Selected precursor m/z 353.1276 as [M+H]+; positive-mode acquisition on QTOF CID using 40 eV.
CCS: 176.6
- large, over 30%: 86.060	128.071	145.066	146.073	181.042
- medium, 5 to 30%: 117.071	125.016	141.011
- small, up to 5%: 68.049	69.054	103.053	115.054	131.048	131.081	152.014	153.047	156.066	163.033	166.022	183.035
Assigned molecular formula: C17H21ClN2O4
Major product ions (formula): 181.042 C10H10ClO+; 145.066 C10H9O+; 128.071 C6H10NO2+; 125.016 C7H6Cl+; 86.060 C4H8NO+
SMILES: c12cccc(Cl)c1OCCCC2NC(=O)C1CC(O)CN1C(C)=O
What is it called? (2R,4R)-1-acetyl-N-(9-chloro-2,3,4,5-tetrahydro-1-benzoxepin-5-yl)-4-hydroxypyrrolidine-2-carboxamide
